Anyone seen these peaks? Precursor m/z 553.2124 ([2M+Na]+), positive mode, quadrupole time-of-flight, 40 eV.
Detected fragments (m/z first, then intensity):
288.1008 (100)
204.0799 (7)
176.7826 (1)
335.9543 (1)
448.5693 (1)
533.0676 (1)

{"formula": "C14H16FNO3", "smiles": "Cc1ccc(C(=O)NC2(C(=O)O)CCCC2)cc1F"}
